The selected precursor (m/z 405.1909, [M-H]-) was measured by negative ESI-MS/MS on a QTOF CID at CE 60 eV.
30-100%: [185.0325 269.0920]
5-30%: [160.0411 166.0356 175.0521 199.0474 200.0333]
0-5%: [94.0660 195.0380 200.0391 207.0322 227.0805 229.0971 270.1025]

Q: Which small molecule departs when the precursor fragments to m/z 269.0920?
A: C8H12N2
Q: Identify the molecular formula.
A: C21H25F3N4O
Q: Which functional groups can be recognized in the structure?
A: amide; tertiary amine; aniline nitrogen; benzene ring; pyrrolidine; trifluoromethyl
Q: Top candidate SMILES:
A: CC1c2cccn2CCN1CC(=O)Nc1cc(C(F)(F)F)ccc1N1CCCC1
